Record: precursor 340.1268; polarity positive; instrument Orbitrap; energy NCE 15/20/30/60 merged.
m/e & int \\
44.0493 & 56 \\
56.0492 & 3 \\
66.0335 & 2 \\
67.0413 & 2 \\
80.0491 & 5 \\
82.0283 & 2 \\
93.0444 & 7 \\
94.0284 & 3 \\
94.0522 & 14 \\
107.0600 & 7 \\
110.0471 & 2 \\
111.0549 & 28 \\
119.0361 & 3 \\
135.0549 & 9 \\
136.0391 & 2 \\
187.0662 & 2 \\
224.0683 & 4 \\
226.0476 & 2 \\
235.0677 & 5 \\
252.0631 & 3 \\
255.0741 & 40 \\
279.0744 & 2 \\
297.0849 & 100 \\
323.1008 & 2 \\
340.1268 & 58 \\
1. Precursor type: [M+H]+
2. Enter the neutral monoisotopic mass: 339.1195
3. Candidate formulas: C16H16F3N3O2 (+0.2 ppm), C10H18FN5O7 (+1.5 ppm), C13H20ClF6N (+2.0 ppm), C11H14FN9O3 (-2.5 ppm), C19H15F2N3O (+3.6 ppm); 33 CHNOPSFCl formulas within 5 ppm
4. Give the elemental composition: C16H16F3N3O2
5. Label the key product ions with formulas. 297.0849 C14H12F3N2O2+; 255.0741 C12H10F3N2O+; 44.0493 C2H6N+
6. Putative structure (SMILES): CC(N)CC(=O)Nc1ccc(Oc2ccc(C(F)(F)F)cc2)nc1
